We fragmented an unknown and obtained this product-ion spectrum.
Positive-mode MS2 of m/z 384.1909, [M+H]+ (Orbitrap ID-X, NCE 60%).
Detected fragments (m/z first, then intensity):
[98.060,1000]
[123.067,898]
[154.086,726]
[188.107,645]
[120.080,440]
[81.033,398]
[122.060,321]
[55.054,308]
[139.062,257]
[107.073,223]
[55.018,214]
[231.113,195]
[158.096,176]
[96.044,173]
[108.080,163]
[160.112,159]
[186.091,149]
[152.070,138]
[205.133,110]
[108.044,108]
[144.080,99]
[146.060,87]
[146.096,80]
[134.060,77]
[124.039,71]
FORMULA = C21H25N3O4
SMILES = COc1ccc(NC(=O)NCC2CC(=O)N(c3ccc(C)cc3)C2)cc1OC
